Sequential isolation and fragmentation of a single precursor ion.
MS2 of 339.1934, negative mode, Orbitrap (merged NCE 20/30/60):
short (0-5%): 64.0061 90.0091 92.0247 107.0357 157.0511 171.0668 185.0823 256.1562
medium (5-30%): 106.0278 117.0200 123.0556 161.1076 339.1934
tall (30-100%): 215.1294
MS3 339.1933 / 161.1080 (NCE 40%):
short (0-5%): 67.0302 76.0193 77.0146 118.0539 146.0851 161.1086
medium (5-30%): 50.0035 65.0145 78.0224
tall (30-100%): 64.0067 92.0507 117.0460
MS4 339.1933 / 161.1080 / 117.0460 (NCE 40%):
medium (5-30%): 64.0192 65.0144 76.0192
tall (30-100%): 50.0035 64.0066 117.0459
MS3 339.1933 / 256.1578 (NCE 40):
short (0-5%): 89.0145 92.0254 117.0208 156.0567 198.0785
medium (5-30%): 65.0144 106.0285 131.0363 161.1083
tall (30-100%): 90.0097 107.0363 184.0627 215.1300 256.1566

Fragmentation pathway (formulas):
C18H23N6O-, minus C4H5NO gives C14H18N5-
adduct	[M-H]-
formula	C18H24N6O
smiles	CCCC(CCC)C(=O)Nc1c(C#N)cnn1-c1nc(C)cc(C)n1
